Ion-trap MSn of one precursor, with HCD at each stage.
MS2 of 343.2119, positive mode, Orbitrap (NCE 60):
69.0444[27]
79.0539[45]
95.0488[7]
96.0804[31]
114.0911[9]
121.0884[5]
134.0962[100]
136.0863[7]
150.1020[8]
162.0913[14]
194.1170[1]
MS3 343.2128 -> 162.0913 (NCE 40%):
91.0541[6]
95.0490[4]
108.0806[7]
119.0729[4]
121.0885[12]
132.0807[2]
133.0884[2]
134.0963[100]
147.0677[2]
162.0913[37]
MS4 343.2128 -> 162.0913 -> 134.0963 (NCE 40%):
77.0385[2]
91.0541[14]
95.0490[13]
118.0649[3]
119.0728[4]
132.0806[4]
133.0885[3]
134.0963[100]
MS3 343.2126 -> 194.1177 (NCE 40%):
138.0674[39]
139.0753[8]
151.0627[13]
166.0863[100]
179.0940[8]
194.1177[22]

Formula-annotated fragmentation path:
C19H27N4O2+ -(C9H15N3O)-> C10H12NO+ -(CO)-> C9H12N+
- Which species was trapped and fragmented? [M+H]+
- Elemental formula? C19H26N4O2
- Deduced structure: Cc1cc(CCC(=O)NC2CC(Cn3cccn3)CC2O)cc(C)n1
